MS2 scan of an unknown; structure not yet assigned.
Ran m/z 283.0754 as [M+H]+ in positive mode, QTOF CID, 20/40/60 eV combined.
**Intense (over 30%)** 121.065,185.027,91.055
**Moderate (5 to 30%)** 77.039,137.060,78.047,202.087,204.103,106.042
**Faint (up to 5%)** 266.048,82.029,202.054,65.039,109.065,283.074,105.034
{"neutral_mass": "282.0674", "precursor_ion": "C12H15N2O4S+", "fragments": "185.027 C8H9O3S+; 121.065 C8H9O+; 91.055 C7H7+", "diagnostic_ions": "77.039 = phenyl", "formula": "C12H14N2O4S", "rdbe": "7", "groups": "methoxy, sulfonamide, benzene ring", "smiles": "COc1ccc(S(=O)(=O)NCc2cocn2)c(C)c1", "name": "4-methoxy-2-methyl-N-[(1,3-oxazol-4-yl)methyl]benzene-1-sulfonamide"}
